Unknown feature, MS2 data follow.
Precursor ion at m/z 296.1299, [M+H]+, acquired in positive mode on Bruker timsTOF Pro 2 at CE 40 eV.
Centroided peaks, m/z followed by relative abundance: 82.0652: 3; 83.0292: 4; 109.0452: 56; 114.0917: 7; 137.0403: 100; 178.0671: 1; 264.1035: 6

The [M+H]+ assignment implies a neutral mass of 296.1299 - 1.0073 = 295.1226 Da.
Of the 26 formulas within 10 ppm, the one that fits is C15H18FNO4 (+2.2 ppm, RDBE 7).
Product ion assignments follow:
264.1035 C14H15FNO3+, loss of methanol (CH4O)
137.0403 C8H6FO+, loss of C7H13NO3
114.0917 C6H12NO+, loss of C9H7FO3
109.0452 C7H6F+, loss of C8H13NO4; fluorobenzyl
Substructures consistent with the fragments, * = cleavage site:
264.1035 *CC1(C(=O)O)CCCN1C(=O)c1cccc(F)c1C
137.0403 *C(=O)c1cccc(F)c1C
114.0917 *N1CCCC1(*)COC
109.0452 *c1cccc(F)c1C
Best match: Cc1c(F)cccc1C(=O)N1CCCC1(COC)C(=O)O [C15H18FNO4]
